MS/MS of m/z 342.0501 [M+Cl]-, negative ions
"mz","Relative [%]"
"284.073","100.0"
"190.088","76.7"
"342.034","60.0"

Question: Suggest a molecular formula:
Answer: C14H17N3OS2
Question: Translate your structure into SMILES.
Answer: c1ccccc1C(Sc1nnc(C)s1)C(=O)NC(C)C
Question: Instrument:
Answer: Orbitrap ID-X
Question: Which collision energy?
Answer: NCE 15/20/60 merged
